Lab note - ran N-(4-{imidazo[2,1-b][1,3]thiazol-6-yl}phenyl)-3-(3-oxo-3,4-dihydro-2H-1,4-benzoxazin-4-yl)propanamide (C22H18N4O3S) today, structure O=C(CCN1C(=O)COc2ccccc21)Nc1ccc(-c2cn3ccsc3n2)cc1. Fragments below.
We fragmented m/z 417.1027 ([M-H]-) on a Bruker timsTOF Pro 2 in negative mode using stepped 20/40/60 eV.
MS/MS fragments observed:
(148.0408 | 100) C8H6NO2-; (417.1037 | 39) C22H17N4O3S-; (120.0459 | 37) C7H6NO-;
(118.0301 | 10) C7H4NO-; (93.0347 | 2) C6H5O-
